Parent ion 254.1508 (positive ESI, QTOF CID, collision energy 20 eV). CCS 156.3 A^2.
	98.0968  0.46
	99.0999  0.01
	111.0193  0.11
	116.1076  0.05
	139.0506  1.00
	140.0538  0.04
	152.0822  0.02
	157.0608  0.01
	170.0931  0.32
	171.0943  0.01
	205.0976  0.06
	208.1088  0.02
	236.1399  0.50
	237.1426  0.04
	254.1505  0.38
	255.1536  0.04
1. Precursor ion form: [M+H]+
2. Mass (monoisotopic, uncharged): 253.1426
3. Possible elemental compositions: C10H24NO4P (-3.0 ppm), C12H19N3O3 (+3.5 ppm), C7H20ClN7O (+6.9 ppm), C9H23N3O3S (-9.8 ppm); 9 CHNOPSFCl formulas within 10 ppm
4. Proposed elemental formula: C12H19N3O3
5. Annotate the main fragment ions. 236.1399 C12H18N3O2+, 205.0976 C11H13N2O2+, 170.0931 C7H12N3O2+, 139.0506 C6H7N2O2+, 116.1076 C6H14NO+, 111.0193 C4H3N2O2+, 98.0968 C6H12N+
6. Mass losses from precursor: H2O (water) to 236.1399
7. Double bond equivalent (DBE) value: 5
8. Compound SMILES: [nH]1nc(C(=O)N(C)C2CCCC2O)cc1OCC
9. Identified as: 5-ethoxy-N-[(1R,2R)-2-hydroxycyclopentyl]-N-methyl-1H-pyrazole-3-carboxamide
